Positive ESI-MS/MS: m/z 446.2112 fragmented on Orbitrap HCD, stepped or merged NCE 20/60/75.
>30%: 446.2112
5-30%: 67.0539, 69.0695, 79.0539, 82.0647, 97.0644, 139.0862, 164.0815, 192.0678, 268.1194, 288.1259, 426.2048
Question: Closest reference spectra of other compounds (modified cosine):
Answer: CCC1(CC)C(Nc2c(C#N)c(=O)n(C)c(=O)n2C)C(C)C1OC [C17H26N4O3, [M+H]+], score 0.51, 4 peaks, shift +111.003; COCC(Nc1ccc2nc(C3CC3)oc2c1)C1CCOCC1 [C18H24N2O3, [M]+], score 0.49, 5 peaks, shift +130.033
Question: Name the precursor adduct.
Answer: [M+H]+
Question: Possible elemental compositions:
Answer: C21H25F2N7O2 (+0.3 ppm), C18H29ClF5N5 (+1.7 ppm), C19H38F2NO2PS2 (-2.3 ppm), C20H38ClF2NOS2 (-2.7 ppm), C20H30ClF2N5O2 (-3.8 ppm); 72 CHNOPSFCl formulas within 5 ppm
Question: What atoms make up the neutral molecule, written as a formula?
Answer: C21H25F2N7O2
Question: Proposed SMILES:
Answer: Nc1cc(C(F)F)c(-c2nc(N3C4CCC3COC4)nc(N3C4CCC3COC4)n2)cn1
